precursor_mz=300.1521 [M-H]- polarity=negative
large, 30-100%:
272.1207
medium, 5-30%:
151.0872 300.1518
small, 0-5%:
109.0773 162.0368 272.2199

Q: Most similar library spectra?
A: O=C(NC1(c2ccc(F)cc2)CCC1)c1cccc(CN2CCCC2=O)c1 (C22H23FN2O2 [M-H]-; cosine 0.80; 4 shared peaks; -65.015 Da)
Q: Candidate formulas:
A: C17H20FN3O (+1.1 ppm), C14H21F2N3O2 (-2.7 ppm), C12H23N5O2S (+7.1 ppm); 21 CHNOPSFCl formulas within 10 ppm
Q: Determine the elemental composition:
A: C17H20FN3O
Q: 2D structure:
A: C1(NC(=O)c2cc(CC)nn2C)(c2cccc(F)c2)CCC1
Q: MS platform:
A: Bruker timsTOF Pro 2
Q: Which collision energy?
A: 20 eV
Q: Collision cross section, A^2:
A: 177.0
